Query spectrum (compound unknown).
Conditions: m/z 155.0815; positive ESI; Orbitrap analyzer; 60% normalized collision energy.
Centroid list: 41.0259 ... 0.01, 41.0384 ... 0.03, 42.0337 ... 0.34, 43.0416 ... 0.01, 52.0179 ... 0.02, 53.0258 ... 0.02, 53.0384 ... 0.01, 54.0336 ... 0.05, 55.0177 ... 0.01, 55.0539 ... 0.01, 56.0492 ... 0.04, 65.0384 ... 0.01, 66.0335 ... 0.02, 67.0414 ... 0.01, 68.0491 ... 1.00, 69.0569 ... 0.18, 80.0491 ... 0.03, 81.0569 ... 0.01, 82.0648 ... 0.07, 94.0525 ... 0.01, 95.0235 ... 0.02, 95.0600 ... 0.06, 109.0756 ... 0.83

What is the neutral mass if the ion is [M+H]+? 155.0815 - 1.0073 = 154.0742 Da.
With 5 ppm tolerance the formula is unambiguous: C7H10N2O2 (0.0 ppm, RDBE 4).
Annotated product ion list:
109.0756 C6H9N2+, loss of formic acid (or H2O + CO) (CH2O2)
95.0600 C5H7N2+, loss of acetic acid (C2H4O2)
Give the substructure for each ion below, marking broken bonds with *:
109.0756 *Cc1cn(C)nc1C
95.0600 *c1cn(C)nc1C
Candidate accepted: Cc1nn(C)cc1CC(=O)O, C7H10N2O2.
